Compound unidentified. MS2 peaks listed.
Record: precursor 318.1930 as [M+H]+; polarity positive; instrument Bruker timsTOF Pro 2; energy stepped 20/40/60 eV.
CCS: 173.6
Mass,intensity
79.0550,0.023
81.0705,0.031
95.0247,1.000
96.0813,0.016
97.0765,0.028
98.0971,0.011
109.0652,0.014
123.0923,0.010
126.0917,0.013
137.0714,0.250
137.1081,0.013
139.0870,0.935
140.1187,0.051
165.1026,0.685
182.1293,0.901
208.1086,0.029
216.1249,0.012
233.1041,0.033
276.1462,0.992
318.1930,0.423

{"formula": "C16H23N5O2", "smiles": "Cc1nnc(C2CCCN(C(=O)c3ccnn3C(C)C)C2C)o1", "name": "(2S,3S)-2-methyl-3-(5-methyl-1,3,4-oxadiazol-2-yl)-1-[1-(propan-2-yl)-1H-pyrazole-5-carbonyl]piperidine"}
